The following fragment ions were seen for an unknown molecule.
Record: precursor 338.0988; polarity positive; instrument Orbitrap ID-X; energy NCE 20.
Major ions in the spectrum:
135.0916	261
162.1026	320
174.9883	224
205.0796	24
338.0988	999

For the [M+H]+ case the neutral comes to 338.0988 - 1.0073 = 337.0915 Da.
Of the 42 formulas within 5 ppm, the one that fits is C15H19N3O2S2 (-1.0 ppm, RDBE 8).
Major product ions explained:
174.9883 C6H7O2S2+, loss of C9H13N3
162.1026 C9H12N3+, loss of C6H8O2S2
135.0916 C8H11N2+, loss of C7H9NO2S2
Rough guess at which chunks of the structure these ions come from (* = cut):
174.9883 *S(=O)(=O)c1sc(C)cc1C
162.1026 *N1CCC=C(c2cnn(C)c2)C1
Confirmed: Cc1cc(C)c(S(=O)(=O)N2CCC=C(c3cnn(C)c3)C2)s1 (C15H19N3O2S2).
